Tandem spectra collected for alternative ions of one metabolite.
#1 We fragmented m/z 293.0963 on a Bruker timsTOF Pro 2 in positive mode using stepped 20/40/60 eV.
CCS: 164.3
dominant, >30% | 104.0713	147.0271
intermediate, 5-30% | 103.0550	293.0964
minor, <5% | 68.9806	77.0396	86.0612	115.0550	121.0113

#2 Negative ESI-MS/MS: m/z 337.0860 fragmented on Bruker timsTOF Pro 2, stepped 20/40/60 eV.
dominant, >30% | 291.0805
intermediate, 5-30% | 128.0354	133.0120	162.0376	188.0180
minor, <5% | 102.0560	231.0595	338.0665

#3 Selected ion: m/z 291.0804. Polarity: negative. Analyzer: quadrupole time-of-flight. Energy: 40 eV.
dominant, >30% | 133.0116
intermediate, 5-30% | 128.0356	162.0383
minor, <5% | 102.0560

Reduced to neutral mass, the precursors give 292.0890 from 293.0963 as [M+H]+; 292.0878 from 337.0860 as [M+HCOO]-; 292.0877 from 291.0804 as [M-H]-.
formula	C14H16N2O3S
fragments	from the [M+HCOO]- precursor, 291.0805 C14H15N2O3S-; 188.0180 C10H6NOS-; 162.0376 C9H8NS-; 133.0120 C8H5S-; 128.0354 C5H6NO3-
smiles	O=C(NCc1cc2ccccc2s1)NC1COCC1O
